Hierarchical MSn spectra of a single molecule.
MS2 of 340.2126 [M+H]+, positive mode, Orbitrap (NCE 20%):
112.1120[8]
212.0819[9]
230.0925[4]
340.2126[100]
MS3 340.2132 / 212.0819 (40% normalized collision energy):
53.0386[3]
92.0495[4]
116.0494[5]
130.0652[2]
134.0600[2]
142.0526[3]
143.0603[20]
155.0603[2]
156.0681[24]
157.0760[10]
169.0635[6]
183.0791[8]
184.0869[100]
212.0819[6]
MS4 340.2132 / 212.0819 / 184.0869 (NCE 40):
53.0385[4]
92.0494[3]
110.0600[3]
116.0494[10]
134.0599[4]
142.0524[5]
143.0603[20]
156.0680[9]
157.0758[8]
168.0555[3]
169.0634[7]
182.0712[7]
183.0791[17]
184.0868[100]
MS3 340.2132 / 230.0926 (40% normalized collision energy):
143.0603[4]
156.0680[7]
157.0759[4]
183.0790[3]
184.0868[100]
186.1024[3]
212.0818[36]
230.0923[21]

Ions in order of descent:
C19H26N5O+, minus C7H16N2 gives C12H10N3O+, minus CO gives C11H10N3+
Formula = C19H25N5O
Smiles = Cc1ccc(Nc2cccc(C(=O)NCC3(C)CCNCC3)c2)nn1
